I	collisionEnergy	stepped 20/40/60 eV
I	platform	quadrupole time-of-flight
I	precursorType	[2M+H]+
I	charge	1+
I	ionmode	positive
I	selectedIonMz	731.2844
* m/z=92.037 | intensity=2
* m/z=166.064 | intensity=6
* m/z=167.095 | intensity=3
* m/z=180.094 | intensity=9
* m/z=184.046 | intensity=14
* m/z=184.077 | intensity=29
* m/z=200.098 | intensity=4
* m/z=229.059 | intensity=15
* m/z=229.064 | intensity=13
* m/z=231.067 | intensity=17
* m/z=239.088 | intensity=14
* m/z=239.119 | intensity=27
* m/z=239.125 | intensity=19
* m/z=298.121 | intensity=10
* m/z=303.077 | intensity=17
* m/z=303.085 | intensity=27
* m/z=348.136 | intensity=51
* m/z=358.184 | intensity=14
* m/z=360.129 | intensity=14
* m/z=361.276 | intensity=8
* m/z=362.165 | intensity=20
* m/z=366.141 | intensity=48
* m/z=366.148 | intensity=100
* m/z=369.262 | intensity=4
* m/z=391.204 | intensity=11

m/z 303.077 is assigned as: C18H11N2O3+. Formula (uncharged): C20H19N3O4. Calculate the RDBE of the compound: 13. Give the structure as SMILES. Cc1c(C(=O)O)cnn1-c1ccc(C(=O)N2CCCC2c2ccco2)cc1.
